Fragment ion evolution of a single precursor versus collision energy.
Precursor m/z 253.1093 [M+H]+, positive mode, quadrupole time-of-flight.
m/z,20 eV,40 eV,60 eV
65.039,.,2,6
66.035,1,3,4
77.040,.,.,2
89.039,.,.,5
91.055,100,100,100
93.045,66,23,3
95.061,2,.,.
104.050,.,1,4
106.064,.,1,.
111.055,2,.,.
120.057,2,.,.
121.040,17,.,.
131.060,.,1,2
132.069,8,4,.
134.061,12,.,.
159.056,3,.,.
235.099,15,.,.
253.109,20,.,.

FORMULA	C14H12N4O
SMILES	Cc1cnc(-c2nc(Cc3ccccc3)no2)cn1
